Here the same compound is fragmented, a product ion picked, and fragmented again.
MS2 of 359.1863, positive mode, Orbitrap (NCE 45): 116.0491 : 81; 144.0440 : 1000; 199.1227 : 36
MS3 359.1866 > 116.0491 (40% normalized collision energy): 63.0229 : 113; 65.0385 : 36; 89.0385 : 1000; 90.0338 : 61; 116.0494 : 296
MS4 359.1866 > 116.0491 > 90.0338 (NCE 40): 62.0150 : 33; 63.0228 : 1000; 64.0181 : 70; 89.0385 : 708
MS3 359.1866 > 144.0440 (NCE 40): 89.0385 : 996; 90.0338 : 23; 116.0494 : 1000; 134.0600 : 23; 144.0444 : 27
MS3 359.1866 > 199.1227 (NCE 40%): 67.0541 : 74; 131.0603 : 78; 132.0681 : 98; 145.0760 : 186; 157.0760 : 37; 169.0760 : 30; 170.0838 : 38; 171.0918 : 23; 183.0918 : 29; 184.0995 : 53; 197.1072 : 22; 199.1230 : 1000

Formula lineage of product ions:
C22H23N4O+ -(C14H17N3O)-> C8H6N+ -(C2H2)-> C6H4N+
C22H23N4O+ -(C13H17N3)-> C9H6NO+
C22H23N4O+ -(C9H8N2O)-> C13H15N2+
Adduct	[M+H]+
Formula	C22H22N4O
Smiles	C1CC(Cc2nc3ccccc3[nH]2)CCN1C(=O)c1ccc(C#N)cc1C
